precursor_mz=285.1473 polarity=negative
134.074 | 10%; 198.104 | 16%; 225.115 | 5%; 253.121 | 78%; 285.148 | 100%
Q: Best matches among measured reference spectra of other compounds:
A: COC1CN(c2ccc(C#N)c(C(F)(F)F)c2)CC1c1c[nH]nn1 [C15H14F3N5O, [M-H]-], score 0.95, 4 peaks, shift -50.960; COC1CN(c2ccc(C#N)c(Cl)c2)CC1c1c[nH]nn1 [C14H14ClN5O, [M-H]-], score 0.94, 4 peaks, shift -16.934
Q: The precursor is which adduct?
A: [M-H]-
Q: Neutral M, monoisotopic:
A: 286.1542
Q: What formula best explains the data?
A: C14H18N6O
Q: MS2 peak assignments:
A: 253.121 C13H13N6-, 198.104 C12H12N3-, 134.074 C7H8N3-
Q: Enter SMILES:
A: C1(c2nccc(N3CC(OC)C(c4c[nH]nn4)C3)n2)CC1
Q: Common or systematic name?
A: 2-cyclopropyl-4-[(3S,4S)-3-methoxy-4-(1H-1,2,3-triazol-4-yl)pyrrolidin-1-yl]pyrimidine
Q: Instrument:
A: Bruker timsTOF Pro 2
Q: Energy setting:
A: stepped 20/40/60 eV
Q: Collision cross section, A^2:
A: 176.6
